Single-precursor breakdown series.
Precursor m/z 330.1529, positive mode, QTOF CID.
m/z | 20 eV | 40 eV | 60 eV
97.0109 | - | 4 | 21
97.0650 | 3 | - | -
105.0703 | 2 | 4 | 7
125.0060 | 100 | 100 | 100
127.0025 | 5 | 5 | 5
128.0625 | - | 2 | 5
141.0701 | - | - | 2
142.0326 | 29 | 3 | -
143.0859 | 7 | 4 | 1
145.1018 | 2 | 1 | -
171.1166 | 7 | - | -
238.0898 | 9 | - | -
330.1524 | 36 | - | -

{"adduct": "[M+H]+", "fragments": "142.0326 C6H8NOS+; 125.0060 C6H5OS+; 97.0109 C5H5S+", "formula": "C19H23NO2S", "name": "3-methyl-N-{[4-(2-methylphenyl)oxan-4-yl]methyl}thiophene-2-carboxamide", "smiles": "Cc1ccccc1C1(CNC(=O)c2sccc2C)CCOCC1"}
